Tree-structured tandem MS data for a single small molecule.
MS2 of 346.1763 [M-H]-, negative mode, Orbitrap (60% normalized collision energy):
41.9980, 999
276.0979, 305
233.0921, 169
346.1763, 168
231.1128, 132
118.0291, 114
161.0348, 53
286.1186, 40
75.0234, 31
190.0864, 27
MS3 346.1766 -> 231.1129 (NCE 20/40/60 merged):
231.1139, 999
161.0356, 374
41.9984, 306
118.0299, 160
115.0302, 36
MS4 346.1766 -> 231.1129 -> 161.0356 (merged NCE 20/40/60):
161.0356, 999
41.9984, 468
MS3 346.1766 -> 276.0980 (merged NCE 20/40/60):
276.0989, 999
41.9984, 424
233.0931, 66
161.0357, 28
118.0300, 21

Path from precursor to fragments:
C18H24N3O4- -(C5H9NO2)-> C13H15N2O2- -(C5H10)-> C8H5N2O2-
C18H24N3O4- -(C5H10)-> C13H14N3O4-
Question: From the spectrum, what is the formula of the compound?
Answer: C18H25N3O4
Question: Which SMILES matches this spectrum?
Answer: CCCCCn1c(=O)[nH]c2cc(C(=O)NCCCOC)ccc2c1=O
